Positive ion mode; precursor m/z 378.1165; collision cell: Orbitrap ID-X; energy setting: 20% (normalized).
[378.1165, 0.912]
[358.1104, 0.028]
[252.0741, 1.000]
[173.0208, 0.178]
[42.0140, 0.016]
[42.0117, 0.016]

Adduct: [M+H]+
Formula: C17H14F3N5O2
Rdbe: 12
Groups: amide; benzene ring; pyrazole; pyrimidine; trifluoromethyl
Smiles: Cc1cc(NC(=O)c2cccc(C(F)(F)F)c2)n(-c2nc(=O)cc(C)[nH]2)n1
